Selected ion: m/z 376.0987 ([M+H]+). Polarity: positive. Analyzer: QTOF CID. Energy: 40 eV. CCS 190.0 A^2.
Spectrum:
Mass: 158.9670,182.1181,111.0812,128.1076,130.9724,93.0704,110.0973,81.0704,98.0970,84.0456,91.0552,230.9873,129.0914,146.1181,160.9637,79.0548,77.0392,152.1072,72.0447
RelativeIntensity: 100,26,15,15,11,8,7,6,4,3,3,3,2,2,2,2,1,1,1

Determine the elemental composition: C16H22ClNO5S. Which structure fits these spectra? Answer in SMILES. O=C(CCS(=O)(=O)c1cccc(Cl)c1)NCC1(CO)CCOCC1.
